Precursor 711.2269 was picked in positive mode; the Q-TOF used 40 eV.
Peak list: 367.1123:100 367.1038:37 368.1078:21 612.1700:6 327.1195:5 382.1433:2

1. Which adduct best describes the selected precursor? [2M+Na]+
2. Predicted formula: C18H20N2O3S
